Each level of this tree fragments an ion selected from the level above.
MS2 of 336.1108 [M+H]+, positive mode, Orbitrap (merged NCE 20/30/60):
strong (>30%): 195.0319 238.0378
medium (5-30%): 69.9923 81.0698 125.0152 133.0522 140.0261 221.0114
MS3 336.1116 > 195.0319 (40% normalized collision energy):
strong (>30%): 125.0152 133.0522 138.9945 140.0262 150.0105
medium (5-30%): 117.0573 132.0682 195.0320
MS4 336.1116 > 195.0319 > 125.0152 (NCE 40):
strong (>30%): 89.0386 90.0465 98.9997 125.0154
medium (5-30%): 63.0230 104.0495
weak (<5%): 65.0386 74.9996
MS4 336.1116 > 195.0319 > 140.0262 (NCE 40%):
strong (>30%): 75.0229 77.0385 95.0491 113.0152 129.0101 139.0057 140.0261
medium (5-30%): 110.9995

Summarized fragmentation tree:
C16H19ClN3O3+ -(C7H11NO2)-> C9H8ClN2O+ -(C2HNO)-> C7H7ClN+
Q: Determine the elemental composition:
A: C16H18ClN3O3
Q: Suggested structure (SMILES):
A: O=C(Nc1cc(-c2cccc(Cl)c2)on1)NC1CCC(O)CC1
